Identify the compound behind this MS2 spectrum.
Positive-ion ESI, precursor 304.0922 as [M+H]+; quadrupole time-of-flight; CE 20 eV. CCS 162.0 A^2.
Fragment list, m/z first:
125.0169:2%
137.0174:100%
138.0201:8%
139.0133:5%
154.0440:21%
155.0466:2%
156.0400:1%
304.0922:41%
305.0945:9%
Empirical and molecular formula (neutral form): C15H14FN3OS
Give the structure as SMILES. O=C(CCc1ccccc1F)NCc1cn2ccsc2n1
